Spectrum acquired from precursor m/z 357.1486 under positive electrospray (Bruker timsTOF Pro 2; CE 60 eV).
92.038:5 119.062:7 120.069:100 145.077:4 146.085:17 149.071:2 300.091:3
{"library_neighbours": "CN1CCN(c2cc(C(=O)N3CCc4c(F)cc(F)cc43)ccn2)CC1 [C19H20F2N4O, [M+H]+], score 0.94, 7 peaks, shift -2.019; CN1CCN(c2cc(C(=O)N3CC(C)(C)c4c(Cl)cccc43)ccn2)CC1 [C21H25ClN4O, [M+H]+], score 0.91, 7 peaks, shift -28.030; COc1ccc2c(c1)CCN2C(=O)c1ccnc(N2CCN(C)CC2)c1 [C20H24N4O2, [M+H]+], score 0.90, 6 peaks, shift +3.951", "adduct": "[M+H]+", "neutral_mass": "356.1404", "formula": "C19H21ClN4O", "smiles": "CN1CCN(c2cc(C(=O)N3CCc4ccc(Cl)cc43)ccn2)CC1"}
